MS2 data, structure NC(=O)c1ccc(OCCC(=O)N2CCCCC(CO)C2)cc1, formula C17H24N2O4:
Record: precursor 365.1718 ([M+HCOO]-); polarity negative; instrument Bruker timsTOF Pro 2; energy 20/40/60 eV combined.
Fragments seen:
319.160	2
136.041	100
118.030	8
93.035	22
89.025	4
CCS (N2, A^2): 184.8
